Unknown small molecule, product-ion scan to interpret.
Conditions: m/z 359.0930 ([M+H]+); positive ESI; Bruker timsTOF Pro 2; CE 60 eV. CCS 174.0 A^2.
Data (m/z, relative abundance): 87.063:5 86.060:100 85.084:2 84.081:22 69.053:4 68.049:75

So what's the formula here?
C16H20Cl2N2O3
Resolved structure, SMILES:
O=C(C1CC(O)CN1)N1CCCC(Oc2ccc(Cl)c(Cl)c2)C1
